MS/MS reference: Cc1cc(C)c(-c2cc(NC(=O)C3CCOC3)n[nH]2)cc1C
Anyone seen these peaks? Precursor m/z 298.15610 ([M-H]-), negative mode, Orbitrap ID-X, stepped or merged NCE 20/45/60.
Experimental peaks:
m/z 298.15548[100] [C17H20N3O2-] 200.11866[57] [C12H14N3-] 226.09797[22] [C13H12N3O-] 268.14500[14] [C16H18N3O-] 212.11876[3] [C13H14N3-].
